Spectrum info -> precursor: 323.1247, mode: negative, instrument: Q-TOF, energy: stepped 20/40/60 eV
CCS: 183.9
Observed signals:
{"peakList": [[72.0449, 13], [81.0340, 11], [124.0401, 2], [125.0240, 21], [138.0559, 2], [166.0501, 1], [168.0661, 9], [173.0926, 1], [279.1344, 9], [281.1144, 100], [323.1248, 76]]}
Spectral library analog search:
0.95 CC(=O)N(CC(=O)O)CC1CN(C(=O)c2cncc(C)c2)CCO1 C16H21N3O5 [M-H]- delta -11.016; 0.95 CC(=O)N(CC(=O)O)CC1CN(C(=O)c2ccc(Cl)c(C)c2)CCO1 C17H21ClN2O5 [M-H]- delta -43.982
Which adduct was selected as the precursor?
[M-H]-
Elemental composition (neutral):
C15H20N2O6
Which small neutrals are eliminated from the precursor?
C2H2O (ketene) to 281.1144
Key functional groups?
carboxylic acid; amide; morpholine; furan
Can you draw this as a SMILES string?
O=C(O)CN(CC1CN(C(=O)c2ccoc2C)CCO1)C(C)=O
